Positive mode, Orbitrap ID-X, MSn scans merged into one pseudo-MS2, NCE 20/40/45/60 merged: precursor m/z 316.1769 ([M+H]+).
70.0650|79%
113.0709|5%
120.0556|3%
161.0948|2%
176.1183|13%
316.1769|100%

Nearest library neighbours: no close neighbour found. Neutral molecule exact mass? 315.1695. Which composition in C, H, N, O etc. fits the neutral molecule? C16H21N5O2. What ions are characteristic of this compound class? 70.0650 = pyrrolinium (proline/pyrrolidine immonium). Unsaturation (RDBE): 9. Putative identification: 1-{2-tert-butylimidazo[1,2-b]pyridazine-6-carbonyl}pyrrolidine-2-carboxamide. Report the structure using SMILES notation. CC(C)(C)c1cn2nc(C(=O)N3CCCC3C(N)=O)ccc2n1.
